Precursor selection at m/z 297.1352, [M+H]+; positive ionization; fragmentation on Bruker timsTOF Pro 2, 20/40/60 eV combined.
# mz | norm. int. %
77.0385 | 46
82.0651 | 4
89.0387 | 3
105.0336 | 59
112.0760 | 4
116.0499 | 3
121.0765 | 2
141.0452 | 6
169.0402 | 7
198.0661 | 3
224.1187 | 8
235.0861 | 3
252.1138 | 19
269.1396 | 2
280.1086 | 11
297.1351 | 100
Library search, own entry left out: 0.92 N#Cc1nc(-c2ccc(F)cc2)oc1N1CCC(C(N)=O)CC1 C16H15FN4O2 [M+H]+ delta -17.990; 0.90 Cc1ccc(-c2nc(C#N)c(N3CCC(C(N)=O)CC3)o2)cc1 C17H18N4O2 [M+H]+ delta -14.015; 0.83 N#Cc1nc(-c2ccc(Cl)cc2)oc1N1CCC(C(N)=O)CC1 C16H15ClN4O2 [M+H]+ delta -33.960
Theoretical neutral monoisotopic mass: 296.1273
Assigned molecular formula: C16H16N4O2
Which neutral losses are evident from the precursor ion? H3N (ammonia) to 280.1086; CH3NO (formamide (or NH3 + CO)) to 252.1138
Structure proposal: N#Cc1nc(-c2ccccc2)oc1N1CCC(C(N)=O)CC1
